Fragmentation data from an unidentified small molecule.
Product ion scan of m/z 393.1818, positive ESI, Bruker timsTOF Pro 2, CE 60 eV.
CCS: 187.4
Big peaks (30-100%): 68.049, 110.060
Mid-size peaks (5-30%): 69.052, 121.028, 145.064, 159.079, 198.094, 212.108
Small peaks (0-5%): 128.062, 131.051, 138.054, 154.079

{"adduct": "[M+H]+", "formula": "C23H24N2O4", "smiles": "c1ccc(C)c2c1C(NC(=O)c1ccccc1OCc1c(C)noc1C)CCO2", "name": "2-[(3,5-dimethyl-1,2-oxazol-4-yl)methoxy]-N-[(4R)-8-methyl-3,4-dihydro-2H-1-benzopyran-4-yl]benzamide"}
